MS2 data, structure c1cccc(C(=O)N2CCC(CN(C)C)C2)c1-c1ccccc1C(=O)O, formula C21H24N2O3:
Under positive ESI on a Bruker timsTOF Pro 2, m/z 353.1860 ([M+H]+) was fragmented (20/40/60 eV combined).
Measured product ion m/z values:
below 5%	129.1390 [C7H17N2+] 225.0547 [C14H9O3+] 292.1338 [C19H18NO2+]
5-30%	151.0548 [C12H7+] 152.0623 [C12H8+]
above 30% of base peak	153.0700 [C12H9+] 155.1183 [C8H15N2O+] 181.0652 [C13H9O+] 335.1756 [C21H23N2O2+] 353.1863 [C21H25N2O3+]
